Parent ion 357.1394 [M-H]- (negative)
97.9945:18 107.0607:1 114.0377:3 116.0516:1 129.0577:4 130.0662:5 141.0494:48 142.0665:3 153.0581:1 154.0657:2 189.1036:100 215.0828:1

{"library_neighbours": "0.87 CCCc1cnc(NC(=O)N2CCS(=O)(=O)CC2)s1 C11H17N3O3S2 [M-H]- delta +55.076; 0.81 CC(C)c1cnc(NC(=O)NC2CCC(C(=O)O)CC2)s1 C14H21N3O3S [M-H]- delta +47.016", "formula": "C18H22N4O2S", "fragments": "189.1036 C11H13N2O-, 141.0494 C6H9N2S-, 130.0662 C9H8N-, 129.0577 C9H7N-, 97.9945 C3H2N2S-", "smiles": "CCCc1cnc(NC(=O)NC(CO)Cc2c[nH]c3ccccc23)s1", "instrument": "Bruker timsTOF Pro 2", "collision_energy": "40 eV", "ccs": "193.4"}
